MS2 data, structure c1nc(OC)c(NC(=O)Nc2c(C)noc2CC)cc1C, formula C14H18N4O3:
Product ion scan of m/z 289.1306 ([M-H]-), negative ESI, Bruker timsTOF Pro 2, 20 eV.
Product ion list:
84.0453:5[C4H6NO-] 122.0489:70[C6H6N2O-] 125.0719:3[C6H9N2O-] 137.0722:100[C7H9N2O-] 248.1045:6
Collision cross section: 175.3
